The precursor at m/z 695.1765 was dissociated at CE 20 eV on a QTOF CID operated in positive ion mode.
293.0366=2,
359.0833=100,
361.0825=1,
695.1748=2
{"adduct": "[2M+Na]+", "formula": "C19H16N2O2S"}
